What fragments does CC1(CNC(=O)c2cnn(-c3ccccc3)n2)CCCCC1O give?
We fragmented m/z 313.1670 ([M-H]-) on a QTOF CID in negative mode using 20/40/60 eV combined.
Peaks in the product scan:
msms = {92.0511: 49, 111.0813: 8, 117.0458: 38, 144.0566: 39, 168.1027: 10, 313.1679: 100}
